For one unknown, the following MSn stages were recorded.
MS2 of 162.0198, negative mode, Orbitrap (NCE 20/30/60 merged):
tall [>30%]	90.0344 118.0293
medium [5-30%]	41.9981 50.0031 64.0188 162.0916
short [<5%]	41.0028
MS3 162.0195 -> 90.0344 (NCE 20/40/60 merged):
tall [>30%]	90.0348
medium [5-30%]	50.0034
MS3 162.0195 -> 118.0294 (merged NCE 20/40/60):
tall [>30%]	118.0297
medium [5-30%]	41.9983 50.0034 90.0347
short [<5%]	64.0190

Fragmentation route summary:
C8H4NO3- -(C2O3)-> C6H4N-
C8H4NO3- -(CO2)-> C7H4NO-
adduct	[M-H]-
formula	C8H5NO3
smiles	O=C(O)c1onc2ccccc12
